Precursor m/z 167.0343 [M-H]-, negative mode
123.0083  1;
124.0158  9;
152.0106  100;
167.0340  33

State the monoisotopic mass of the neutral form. 168.0423
Molecular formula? C8H8O4
Fragmentation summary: 152.0106 C7H4O4-; 124.0158 C6H4O3-
Losses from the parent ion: CH3 (a methyl radical) to 152.0106
SMILES: COc1cc(C=O)cc(O)c1O
What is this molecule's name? 3,4-Dihydroxy-5-methoxybenzaldehyde
Which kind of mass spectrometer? Orbitrap ID-X
Which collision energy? NCE 20/30/60 merged
